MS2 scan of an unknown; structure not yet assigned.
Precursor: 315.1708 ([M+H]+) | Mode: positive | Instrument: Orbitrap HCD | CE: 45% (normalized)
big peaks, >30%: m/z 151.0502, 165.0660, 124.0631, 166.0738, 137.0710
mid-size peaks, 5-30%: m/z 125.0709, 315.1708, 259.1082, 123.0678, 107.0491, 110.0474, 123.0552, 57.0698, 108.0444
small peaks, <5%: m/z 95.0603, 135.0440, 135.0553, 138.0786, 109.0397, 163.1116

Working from [M+H]+: M = 315.1708 - 1.0073 = 314.1635 Da.
Q: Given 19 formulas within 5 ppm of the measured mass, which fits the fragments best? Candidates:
C18H22N2O3 +1.5 ppm, 100%
C15H23FN2O4 -2.1 ppm, 98%
C12H23N6O2P +4.8 ppm, 98%
C18H22N2O3 (+1.5 ppm, RDBE 9) gives the best fit to the product ions.
Proposed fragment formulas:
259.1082 C14H15N2O3+, loss of butene (C4H8)
166.0738 C8H10N2O2+, loss of C10H13O
165.0660 C8H9N2O2+, loss of C10H14O
151.0502 C7H7N2O2+, loss of C11H16O
137.0710 C7H9N2O+, loss of C11H14O2
125.0709 C6H9N2O+, loss of C12H14O2
124.0631 C6H8N2O+, loss of C12H15O2
Which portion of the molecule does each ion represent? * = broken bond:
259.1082 *c1ccc(OCC(=O)Nc2ccc(OC)nc2)cc1
166.0738 *CC(=O)Nc1ccc(OC)nc1
165.0660 *CC(=O)Nc1ccc(OC)nc1
151.0502 *C(=O)Nc1ccc(OC)nc1
Spectrum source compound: COc1ccc(NC(=O)COc2ccc(C(C)(C)C)cc2)cn1, C18H22N2O3.
